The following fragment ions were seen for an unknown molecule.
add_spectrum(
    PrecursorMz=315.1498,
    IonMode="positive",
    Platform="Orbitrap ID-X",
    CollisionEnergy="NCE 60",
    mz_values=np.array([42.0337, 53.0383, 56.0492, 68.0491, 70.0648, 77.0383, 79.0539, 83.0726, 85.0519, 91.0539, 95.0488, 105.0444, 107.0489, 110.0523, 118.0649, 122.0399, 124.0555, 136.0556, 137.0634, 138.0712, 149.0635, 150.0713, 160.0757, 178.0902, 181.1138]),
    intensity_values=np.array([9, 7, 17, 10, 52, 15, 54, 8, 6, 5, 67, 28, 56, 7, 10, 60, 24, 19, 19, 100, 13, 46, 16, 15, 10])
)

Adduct [M+H]+ -> M = 315.1498 - 1.0073 = 314.1425 Da
A 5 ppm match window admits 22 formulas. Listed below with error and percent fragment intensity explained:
C13H20ClFN6 +1.0 ppm, 81%
C18H19FN2O2 -1.7 ppm, 100%
C11H16F2N8O +3.2 ppm, 100%
C11H19FN8S -3.9 ppm, 79%
C13H22N4O3S +4.0 ppm, 95%
The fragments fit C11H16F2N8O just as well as C18H19FN2O2, but the true formula is C18H19FN2O2 (-1.7 ppm, RDBE 10).
Fragment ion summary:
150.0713 C9H9FN+, loss of C9H11NO2
138.0712 C8H9FN+, loss of C10H11NO2
122.0399 C7H5FN+, loss of C11H15NO2
107.0489 C7H7O+, loss of C11H13FN2O
95.0488 C6H7O+, loss of C12H13FN2O
79.0539 C6H7+, loss of C12H13FN2O2
70.0648 C4H8N+, loss of C14H12FNO2
Annotation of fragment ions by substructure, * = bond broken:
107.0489 *COc1ccccc1
95.0488 *Oc1ccccc1
79.0539 *c1ccccc1
Solution: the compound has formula C18H19FN2O2 and SMILES O=C(COc1ccccc1)N1CCN(c2ccccc2F)CC1.
